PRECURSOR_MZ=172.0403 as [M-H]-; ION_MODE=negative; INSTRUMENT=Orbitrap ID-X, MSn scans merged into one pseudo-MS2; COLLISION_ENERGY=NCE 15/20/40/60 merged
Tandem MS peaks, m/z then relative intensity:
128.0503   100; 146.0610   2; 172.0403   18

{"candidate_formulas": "C10H7NO2 (-0.6 ppm), C5H8ClN5 (+4.4 ppm)", "formula": "C10H7NO2", "fragments": "128.0503 C9H6N-", "class": "Quinoline carboxylic acids", "groups": "carboxylic acid; benzene ring; pyridine", "name": "Quinoline-4-carboxylic acid", "smiles": "c12ccccc1c(C(=O)O)ccn2"}
